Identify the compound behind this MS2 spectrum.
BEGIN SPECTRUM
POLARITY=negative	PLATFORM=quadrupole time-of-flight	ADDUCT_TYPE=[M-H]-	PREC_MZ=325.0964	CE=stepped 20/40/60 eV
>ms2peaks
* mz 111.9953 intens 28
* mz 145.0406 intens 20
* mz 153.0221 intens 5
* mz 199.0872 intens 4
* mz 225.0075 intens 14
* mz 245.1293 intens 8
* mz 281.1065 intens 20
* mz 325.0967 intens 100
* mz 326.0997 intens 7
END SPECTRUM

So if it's [M-H]-, the molecule itself is 325.0964 + 1.0073 = 326.1037 Da.
formula_candidates=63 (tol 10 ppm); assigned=C15H19ClN2O4; error=+1.0 ppm; rdbe=7
Taking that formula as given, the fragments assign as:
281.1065 C14H18ClN2O2-, loss of carbon dioxide (CO2)
245.1293 C14H17N2O2-, loss of CHClO2
225.0075 C9H6ClN2O3-, loss of C6H12O
199.0872 C12H11N2O-, loss of C3H7ClO3
153.0221 C7H6ClN2-, loss of C8H12O4
145.0406 C8H5N2O-, loss of C7H13ClO3
111.9953 C5H3ClN-, loss of C10H15NO4
Correct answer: CCOC1CC(NC(=O)c2ccncc2Cl)(C(=O)O)C1(C)C with formula C15H19ClN2O4
